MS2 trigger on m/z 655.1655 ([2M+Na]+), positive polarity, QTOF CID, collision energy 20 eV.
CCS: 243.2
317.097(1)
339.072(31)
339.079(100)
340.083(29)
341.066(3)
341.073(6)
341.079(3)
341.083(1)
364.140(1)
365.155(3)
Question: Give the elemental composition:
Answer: C16H16N2O3S
Question: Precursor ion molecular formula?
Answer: C32H32N4NaO6S2+
